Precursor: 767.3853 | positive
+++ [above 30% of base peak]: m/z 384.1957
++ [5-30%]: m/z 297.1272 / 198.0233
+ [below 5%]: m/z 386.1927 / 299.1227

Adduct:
[2M+H]+
What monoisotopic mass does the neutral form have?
383.1879
Identify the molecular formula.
C18H29N3O4S
Please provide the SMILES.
Cc1ccc(S(N)(=O)=O)cc1C(=O)NCC(CC(C)C)N1CCOCC1
Instrument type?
Bruker timsTOF Pro 2
Which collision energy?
20/40/60 eV combined
CCS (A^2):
269.6
